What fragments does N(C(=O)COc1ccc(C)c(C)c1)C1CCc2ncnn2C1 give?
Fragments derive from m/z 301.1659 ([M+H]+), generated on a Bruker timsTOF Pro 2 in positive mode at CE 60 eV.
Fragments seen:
**M, 5-30%** 83.048 [C5H7O+], 105.070 [C8H9+], 78.034 [C5H4N+], 95.060 [C5H7N2+], 77.039 [C6H5+], 91.054 [C7H7+], 98.060 [C5H8NO+], 79.054 [C6H7+]
**S, 30-100%** 120.056 [C6H6N3+], 122.072 [C6H8N3+], 96.056 [C4H6N3+], 137.083 [C6H9N4+]
Ion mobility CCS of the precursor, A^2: 175.4
